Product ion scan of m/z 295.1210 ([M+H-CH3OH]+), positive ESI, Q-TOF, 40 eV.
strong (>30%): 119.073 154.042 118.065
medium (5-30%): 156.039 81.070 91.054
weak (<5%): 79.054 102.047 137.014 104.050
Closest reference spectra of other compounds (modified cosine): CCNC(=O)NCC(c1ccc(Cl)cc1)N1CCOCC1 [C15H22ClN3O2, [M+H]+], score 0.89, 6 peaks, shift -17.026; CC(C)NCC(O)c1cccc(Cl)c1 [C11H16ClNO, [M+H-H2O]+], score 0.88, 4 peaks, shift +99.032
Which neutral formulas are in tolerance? C13H26O7S (0.0 ppm), C16H23ClN2O3 (+0.7 ppm), C12H24FN2O5P (-2.3 ppm), C13H22F3N2O2P (+8.7 ppm); 44 CHNOPSFCl formulas within 10 ppm
Formula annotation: C16H23ClN2O3
What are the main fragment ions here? 154.042 C8H9ClN+; 119.073 C8H9N+; 118.065 C8H8N+; 91.054 C7H7+; 81.070 C6H9+; 79.054 C6H7+
Functional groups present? alcohol, methoxy, urea, benzene ring, aryl chloride
Structural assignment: COC(CNC(=O)NC1CCC(O)CC1)c1ccc(Cl)cc1
